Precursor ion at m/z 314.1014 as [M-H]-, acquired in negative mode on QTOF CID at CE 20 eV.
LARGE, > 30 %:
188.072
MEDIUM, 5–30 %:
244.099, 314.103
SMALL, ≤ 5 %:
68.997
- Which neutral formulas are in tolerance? C15H16F3NO3 (+1.4 ppm), C13H13N7O3 (+2.2 ppm), C9H18FN3O8 (+2.8 ppm), C10H20ClF2N5S (-2.9 ppm), C12H18ClN5O3 (-3.6 ppm); 49 CHNOPSFCl formulas within 10 ppm
- What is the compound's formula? C15H16F3NO3
- Anyone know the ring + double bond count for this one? 7
- Which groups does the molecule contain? amide; alcohol; benzene ring; furan; trifluoromethyl
- Give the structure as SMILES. Cc1cc2cc(C(=O)NCCC(O)C(F)(F)F)oc2cc1C
